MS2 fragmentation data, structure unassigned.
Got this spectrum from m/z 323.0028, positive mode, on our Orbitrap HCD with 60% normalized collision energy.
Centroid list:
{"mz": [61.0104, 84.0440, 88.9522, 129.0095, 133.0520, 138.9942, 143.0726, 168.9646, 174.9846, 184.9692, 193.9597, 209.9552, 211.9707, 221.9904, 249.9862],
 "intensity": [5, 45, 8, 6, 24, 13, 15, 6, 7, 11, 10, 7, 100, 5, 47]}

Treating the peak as [M+H]+ leaves a neutral of 323.0028 - 1.0073 = 321.9955 Da.
Elemental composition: C13H11BrN2O3, +0.7 ppm, RDBE 9.
Interpretation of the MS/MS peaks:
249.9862 C11H9BrNO+, loss of C2H3NO2
211.9707 C8H7BrNO+, loss of C5H5NO2
143.0726 C10H9N+, loss of C3H3BrNO3
133.0520 C8H7NO+, loss of C5H5BrNO2
84.0440 C4H6NO+, loss of C9H6BrNO2
Annotation: O=C1CCC(N2Cc3c(Br)cccc3C2=O)C(=O)N1, C13H11BrN2O3
